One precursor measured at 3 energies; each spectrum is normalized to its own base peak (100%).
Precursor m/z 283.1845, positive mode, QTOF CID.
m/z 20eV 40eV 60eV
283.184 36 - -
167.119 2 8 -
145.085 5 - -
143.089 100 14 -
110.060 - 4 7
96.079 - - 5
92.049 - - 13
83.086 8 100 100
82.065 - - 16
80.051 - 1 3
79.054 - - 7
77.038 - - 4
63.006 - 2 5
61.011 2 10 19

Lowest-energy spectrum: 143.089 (C8H15S+) on top. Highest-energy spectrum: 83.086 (C6H11+) on top.
- Anyone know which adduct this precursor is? [M+H]+
- Fragment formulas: 143.089 C8H15S+, 92.049 C6H6N+, 83.086 C6H11+, 82.065 C5H8N+, 61.011 C2H5S+
- Suggest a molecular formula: C15H26N2OS
- Suggested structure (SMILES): O=C1CC2(CCN(CCSC3CCCCC3)C2)CN1
